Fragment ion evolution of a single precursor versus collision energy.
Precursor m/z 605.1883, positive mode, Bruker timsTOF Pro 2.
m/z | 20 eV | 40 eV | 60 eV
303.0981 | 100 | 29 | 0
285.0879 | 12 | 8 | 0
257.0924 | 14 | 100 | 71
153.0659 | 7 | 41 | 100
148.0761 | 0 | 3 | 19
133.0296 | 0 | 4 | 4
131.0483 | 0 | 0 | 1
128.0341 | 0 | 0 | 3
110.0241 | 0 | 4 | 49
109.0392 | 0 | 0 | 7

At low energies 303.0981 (C15H15N2O5+) dominates the spectrum; 153.0659 (C7H9N2O2+) does so at high energies.
Adduct: [2M+H]+. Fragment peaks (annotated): 303.0981 C15H15N2O5+, 285.0879 C15H13N2O4+, 257.0924 C14H13N2O3+, 153.0659 C7H9N2O2+, 148.0761 C9H10NO+, 110.0241 C5H4NO2+. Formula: C15H14N2O5. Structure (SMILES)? o1cnc(C(=O)N2CCOc3ccccc3C2C(=O)O)c1C.
